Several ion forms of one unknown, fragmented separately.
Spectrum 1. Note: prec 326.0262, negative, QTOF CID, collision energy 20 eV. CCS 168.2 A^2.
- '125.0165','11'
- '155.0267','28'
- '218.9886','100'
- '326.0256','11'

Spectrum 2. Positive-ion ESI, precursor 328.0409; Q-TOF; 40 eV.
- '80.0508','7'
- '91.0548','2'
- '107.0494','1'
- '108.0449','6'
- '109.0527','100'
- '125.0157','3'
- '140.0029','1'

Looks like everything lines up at 327.0335 from 326.0262 as [M-H]-, 327.0336 from 328.0409 as [M+H]+ neutral.
1. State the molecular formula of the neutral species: C14H14ClNO4S
2. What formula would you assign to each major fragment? from the [M+H]+ precursor, 125.0157 C7H6Cl+, 109.0527 C6H7NO+, 108.0449 C6H6NO+, 80.0508 C5H6N+
3. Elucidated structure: COc1cc(C)c(Cl)cc1S(=O)(=O)Nc1ccccc1O
